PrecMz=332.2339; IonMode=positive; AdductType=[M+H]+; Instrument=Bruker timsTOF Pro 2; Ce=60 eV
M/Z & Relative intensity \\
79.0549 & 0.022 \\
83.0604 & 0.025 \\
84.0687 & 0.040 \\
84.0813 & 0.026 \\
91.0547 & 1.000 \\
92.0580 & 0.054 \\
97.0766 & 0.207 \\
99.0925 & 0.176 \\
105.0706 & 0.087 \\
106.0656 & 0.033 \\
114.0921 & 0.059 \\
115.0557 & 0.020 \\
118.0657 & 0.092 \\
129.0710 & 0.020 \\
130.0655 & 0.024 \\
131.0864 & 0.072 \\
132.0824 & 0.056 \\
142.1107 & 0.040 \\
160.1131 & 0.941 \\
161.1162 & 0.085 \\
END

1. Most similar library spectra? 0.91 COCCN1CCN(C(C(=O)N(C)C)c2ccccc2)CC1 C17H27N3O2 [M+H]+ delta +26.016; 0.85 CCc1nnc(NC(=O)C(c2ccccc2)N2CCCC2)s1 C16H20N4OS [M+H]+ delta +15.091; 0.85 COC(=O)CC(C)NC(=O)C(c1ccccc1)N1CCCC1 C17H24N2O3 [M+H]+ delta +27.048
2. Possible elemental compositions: C19H29N3O2 (+2.0 ppm), C12H26FN9O (+6.6 ppm), C16H33N3O2S (-8.2 ppm); 13 CHNOPSFCl formulas within 10 ppm
3. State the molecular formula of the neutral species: C19H29N3O2
4. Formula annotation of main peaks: 160.1131 C11H14N+, 118.0657 C8H8N+, 99.0925 C5H11N2+, 97.0766 C5H9N2+, 91.0547 C7H7+
5. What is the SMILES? CC(O)CN1CCN(C(C(=O)N2CCCC2)c2ccccc2)CC1
